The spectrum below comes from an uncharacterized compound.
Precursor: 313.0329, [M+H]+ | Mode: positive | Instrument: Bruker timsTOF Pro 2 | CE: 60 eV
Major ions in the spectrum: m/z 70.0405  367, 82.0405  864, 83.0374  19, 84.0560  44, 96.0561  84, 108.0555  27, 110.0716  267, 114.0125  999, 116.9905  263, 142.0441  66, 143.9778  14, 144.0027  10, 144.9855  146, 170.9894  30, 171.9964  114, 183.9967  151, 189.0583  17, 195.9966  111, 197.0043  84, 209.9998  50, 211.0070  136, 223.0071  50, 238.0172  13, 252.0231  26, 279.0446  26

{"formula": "C12H10ClFN4OS", "smiles": "CCn1ncnc1CSc1nc2cc(F)cc(Cl)c2o1"}
